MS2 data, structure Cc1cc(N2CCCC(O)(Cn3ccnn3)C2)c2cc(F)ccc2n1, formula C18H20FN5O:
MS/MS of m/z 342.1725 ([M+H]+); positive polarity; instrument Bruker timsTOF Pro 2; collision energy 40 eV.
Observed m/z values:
203.099:999 189.083:805 273.140:635 257.145:391 161.064:259 175.080:246 215.099:213 259.124:175
CCS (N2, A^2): 173.1
